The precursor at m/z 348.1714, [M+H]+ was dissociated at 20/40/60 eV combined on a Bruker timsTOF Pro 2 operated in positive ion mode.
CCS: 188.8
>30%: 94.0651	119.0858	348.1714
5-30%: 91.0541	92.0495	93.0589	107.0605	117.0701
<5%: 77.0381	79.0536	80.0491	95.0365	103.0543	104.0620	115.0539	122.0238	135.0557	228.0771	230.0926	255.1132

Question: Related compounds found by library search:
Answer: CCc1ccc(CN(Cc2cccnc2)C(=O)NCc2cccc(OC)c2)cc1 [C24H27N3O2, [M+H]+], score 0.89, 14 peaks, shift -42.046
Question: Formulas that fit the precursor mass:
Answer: C14H26F4NO2P (+1.1 ppm), C21H21N3O2 (+2.2 ppm), C13H25N5O4S (+4.0 ppm), C16H22ClN7 (+4.6 ppm), C14H28ClF2NO4 (-9.7 ppm); 52 CHNOPSFCl formulas within 10 ppm
Question: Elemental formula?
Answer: C21H21N3O2
Question: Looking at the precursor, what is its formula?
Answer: C21H22N3O2+
Question: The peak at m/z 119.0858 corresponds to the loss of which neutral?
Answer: C12H11N3O2
Question: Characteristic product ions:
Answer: 91.0541 = benzyl/tropylium; 77.0381 = phenyl
Question: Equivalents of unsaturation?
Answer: 13
Question: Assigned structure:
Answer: CCc1ccc(CN(Cc2cccnc2)C(=O)c2cc[nH]c(=O)c2)cc1
Question: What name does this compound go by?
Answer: N-[(4-ethylphenyl)methyl]-2-oxo-N-[(pyridin-3-yl)methyl]-1,2-dihydropyridine-4-carboxamide
